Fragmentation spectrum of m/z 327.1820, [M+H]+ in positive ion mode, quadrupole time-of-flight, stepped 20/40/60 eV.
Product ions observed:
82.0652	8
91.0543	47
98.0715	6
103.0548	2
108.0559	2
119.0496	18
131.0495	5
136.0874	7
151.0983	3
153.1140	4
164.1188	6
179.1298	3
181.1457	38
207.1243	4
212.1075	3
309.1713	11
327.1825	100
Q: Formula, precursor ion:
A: C18H23N4O2+
Q: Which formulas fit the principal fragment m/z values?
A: 309.1713 C18H21N4O+; 181.1457 C9H17N4+; 164.1188 C9H14N3+; 136.0874 C7H10N3+; 119.0496 C8H7O+; 98.0715 C4H8N3+; 91.0543 C7H7+; 82.0652 C5H8N+
Q: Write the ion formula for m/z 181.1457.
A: C9H17N4+
Q: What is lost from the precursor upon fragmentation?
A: H2O (water) to 309.1713
Q: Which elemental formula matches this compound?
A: C18H22N4O2
Q: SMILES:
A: CCn1cnnc1C1CCN(C(=O)C2Cc3ccccc3O2)CC1
